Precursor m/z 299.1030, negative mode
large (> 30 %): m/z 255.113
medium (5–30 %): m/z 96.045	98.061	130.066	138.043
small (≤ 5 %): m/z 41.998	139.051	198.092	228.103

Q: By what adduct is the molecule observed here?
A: [M-H]-
Q: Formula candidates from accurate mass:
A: C13H20ClF3O2 (-0.4 ppm), C10H17N6O3P (+1.0 ppm), C14H18F2N2OS (-1.7 ppm), C16H16N2O4 (-2.4 ppm), C9H21FN4O2S2 (+4.3 ppm); 20 CHNOPSFCl formulas within 5 ppm
Q: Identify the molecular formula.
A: C16H16N2O4
Q: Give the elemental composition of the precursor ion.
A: C16H15N2O4-
Q: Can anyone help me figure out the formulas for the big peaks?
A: 255.113 C15H15N2O2-, 98.061 C5H8NO-, 96.045 C5H6NO-
Q: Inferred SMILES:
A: Cc1noc(C)c1C(=O)NC1(C(=O)O)CCc2ccccc21
Q: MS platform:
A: Orbitrap ID-X
Q: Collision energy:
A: NCE 20%
